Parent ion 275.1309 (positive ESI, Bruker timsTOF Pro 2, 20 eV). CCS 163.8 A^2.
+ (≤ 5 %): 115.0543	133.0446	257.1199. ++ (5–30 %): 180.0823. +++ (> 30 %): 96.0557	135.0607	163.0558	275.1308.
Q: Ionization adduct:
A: [M+H]+
Q: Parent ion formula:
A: C14H16FN4O+
Q: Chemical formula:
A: C14H15FN4O
Q: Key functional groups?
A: amide, benzene ring, aryl fluoride
Q: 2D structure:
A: CC(NC(=O)C1(c2cccc(F)c2)CC1)c1nc[nH]n1
